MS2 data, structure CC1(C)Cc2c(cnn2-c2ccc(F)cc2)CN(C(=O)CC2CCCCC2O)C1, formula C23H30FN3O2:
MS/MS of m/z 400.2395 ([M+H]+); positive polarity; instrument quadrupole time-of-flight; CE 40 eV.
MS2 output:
79.0541 (2, C6H7+), 81.0700 (6, C6H9+), 95.0857 (12, C7H11+), 162.0724 (3), 172.0566 (3, C11H7FN+), 189.0832 (100, C11H10FN2+), 217.1143 (8, C13H14FN2+), 231.1298 (3, C14H16FN2+), 243.1295 (6, C15H16FN2+), 258.1399 (8, C15H17FN3+), 260.1562 (36, C15H19FN3+), 286.1349 (5, C16H17FN3O+), 382.2294 (16, C23H29FN3O+)
